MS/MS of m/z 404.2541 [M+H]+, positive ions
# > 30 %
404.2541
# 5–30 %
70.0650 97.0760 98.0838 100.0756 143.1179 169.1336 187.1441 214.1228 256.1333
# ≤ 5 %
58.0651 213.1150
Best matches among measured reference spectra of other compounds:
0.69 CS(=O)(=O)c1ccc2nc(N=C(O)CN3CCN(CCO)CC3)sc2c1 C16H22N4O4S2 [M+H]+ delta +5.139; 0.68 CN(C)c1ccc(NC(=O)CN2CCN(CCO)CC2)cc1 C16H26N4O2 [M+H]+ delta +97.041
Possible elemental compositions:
C22H33N3O4 (-0.7 ppm), C13H35FN7O4P (-1.0 ppm), C14H35ClFN7O3 (-1.4 ppm), C17H33F4N3O3 (+2.5 ppm), C17H36F3N3O2S (-3.0 ppm); 23 CHNOPSFCl formulas within 5 ppm
What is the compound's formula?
C22H33N3O4
Peak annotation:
214.1228 C14H16NO+, 187.1441 C9H19N2O2+, 143.1179 C7H15N2O+
What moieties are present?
ketone, alcohol, tertiary amine, benzene ring, indole, piperazine
Suggested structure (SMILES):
N1(CC(O)COc2ccc3c(c2)c(C(C)=O)c(C)n3CC)CCN(CCO)CC1
Instrument:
Orbitrap ID-X
Collision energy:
NCE 20/45/60 merged
